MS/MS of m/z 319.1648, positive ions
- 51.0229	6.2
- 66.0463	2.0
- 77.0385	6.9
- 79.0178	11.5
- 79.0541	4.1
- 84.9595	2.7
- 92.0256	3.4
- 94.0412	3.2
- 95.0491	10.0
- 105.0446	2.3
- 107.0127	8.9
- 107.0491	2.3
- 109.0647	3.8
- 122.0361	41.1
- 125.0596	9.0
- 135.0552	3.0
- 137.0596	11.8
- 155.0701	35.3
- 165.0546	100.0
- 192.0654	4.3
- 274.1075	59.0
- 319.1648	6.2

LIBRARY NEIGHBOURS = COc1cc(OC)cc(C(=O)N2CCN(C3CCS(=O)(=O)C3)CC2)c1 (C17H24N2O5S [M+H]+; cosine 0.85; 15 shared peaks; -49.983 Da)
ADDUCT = [M+H]+
FORMULA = C17H22N2O4
DIAGNOSTIC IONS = 77.0385 = phenyl
SMILES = COc1cc(OC)cc(C(=O)NCC(c2ccco2)N(C)C)c1
INSTRUMENT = Orbitrap ID-X, MSn scans merged into one pseudo-MS2
COLLISION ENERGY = merged NCE 15/20/40/60
